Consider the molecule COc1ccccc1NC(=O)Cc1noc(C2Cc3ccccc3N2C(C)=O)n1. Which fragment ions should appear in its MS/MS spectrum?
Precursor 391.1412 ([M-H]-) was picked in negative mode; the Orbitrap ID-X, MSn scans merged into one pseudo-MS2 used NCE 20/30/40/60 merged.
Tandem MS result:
Strong (above 30% of base peak): 189.0543 [C9H7N3O2-] 204.0775 [C10H10N3O2-] 349.1302 [C19H17N4O3-] 391.1409 [C21H19N4O4-]. Medium (5-30%): 41.9983 [CNO-] 44.9978 65.9984 [C3NO-] 107.0377 [C6H5NO-] 116.0507 [C8H6N-] 122.0612 [C7H8NO-] 133.0408 162.0674 186.0554 186.0674 [C10H8N3O-]. Weak (below 5%): 132.0329.
